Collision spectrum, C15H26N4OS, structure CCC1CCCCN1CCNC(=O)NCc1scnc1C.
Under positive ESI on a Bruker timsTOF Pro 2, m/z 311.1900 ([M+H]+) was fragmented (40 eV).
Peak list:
Peak m/z: 85.012 87.056 99.056 112.022 140.144 155.028 183.149 198.070
norm. int.: 5 33 5 100 18 3 9 9
label: - [C3H7N2O+] [C4H7N2O+] [C5H6NS+] [C9H18N+] [C6H7N2OS+] [C10H19N2O+] [C8H12N3OS+]
